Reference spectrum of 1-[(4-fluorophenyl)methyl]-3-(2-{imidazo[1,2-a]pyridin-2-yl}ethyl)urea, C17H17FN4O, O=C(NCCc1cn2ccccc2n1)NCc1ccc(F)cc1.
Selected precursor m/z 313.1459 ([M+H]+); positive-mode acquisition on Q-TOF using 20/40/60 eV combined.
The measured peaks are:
[313.1469, 44]
[188.0833, 1000]
[162.1036, 215]
[145.0771, 490]
[133.0769, 148]
[132.0693, 155]
[131.0615, 25]
[109.0461, 54]
[78.0353, 41]
